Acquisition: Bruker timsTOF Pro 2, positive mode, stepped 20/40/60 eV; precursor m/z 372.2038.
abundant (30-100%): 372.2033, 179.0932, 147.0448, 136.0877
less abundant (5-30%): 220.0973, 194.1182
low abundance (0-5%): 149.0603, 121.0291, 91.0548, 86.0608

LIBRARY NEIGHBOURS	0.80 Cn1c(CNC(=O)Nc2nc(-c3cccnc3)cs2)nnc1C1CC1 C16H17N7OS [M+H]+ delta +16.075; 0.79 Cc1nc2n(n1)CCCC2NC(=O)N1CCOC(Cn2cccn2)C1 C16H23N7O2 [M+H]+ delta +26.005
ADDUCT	[M+H]+
CANDIDATE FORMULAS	C13H31Cl2N7O (-0.5 ppm), C19H25N5O3 (+2.1 ppm), C19H28ClF2N3 (+6.8 ppm); 50 CHNOPSFCl formulas within 10 ppm
FORMULA	C19H25N5O3
SMILES	CCN(CC1COc2ccccc2O1)C(=O)NC1CCCn2nc(C)nc21
